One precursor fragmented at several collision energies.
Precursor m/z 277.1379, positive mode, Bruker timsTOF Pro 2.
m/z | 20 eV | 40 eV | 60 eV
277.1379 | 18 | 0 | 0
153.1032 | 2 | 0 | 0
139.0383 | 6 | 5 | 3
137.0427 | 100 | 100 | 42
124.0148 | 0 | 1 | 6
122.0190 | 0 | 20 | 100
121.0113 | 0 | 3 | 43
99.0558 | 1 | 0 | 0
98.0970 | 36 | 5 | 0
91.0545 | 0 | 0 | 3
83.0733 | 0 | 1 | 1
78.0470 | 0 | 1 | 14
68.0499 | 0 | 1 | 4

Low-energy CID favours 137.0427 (C8H9S+), whereas high-energy CID favours 122.0190 (C7H6S+).
Which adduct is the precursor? [M+H-H2O]+. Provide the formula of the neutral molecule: C15H22N2O2S. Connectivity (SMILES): CSc1ccc(CNC(=O)N(C)CC(O)C2CC2)cc1.
